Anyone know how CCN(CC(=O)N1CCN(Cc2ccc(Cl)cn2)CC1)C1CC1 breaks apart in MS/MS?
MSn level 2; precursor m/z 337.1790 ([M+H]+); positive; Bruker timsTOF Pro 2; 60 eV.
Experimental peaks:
[68.049,4] [70.065,18] [72.081,10] [98.097,100] [100.112,13] [126.011,6] [130.066,10] [158.062,4]
